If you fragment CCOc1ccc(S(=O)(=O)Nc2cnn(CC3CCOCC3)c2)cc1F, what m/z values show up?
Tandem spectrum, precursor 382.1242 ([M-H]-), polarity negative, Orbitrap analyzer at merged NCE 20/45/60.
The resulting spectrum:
small (<5%) at m/z 138.035 / 151.043 / 177.046 / 190.041.
medium (5-30%) at m/z 110.017 / 111.025 / 126.012 / 136.020 / 173.979 / 203.018.
large (>30%) at m/z 236.108 / 382.124.
